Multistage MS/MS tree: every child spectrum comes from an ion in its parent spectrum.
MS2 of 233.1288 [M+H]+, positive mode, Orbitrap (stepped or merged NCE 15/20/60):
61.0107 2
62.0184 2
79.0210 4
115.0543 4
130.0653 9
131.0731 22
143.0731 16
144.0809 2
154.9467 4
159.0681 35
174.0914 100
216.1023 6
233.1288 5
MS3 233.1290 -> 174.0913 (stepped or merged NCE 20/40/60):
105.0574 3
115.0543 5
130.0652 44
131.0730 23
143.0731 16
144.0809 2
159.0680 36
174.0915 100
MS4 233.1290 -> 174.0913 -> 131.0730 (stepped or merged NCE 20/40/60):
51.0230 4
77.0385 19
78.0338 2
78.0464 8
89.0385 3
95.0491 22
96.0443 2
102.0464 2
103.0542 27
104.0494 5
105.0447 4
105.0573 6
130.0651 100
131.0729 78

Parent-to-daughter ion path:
C13H17N2O2+ -(C2H5NO)-> C11H12NO+ -(C2H3O)-> C9H9N+
formula	C13H16N2O2
np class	Alkaloids / Tryptophan alkaloids / Simple indole alkaloids
smiles	COc1ccc2[nH]cc(CCNC(C)=O)c2c1
name	Melatonin
